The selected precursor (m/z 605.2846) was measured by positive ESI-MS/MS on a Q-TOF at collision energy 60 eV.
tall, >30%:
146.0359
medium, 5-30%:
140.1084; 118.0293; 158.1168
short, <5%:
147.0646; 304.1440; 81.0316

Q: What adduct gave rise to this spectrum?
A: [2M+H]+
Q: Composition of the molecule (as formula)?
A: C15H18N4O3
Q: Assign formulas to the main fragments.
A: 158.1168 C8H16NO2+; 146.0359 C7H4N3O+; 140.1084 C8H14NO+
Q: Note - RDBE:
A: 9
Q: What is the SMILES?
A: C1CCCN(C(=O)c2ccc3[nH]nnc3c2)C1CCC(=O)O
